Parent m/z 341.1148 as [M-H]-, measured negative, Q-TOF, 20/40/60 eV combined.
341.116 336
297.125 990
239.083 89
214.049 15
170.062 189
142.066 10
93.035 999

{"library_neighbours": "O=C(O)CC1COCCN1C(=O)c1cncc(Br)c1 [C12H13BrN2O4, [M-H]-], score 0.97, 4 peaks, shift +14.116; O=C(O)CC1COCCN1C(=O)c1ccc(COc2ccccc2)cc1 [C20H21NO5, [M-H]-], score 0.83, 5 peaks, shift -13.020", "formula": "C18H18N2O5", "precursor_ion": "C18H17N2O5-", "neutral_losses": "CO2 (carbon dioxide) to 297.125", "rdbe": "11", "groups": "carboxylic acid; amide; benzene ring; pyridine; morpholine", "smiles": "C1(CC(=O)O)COCCN1C(=O)c1ccc(Oc2ccccc2)nc1"}
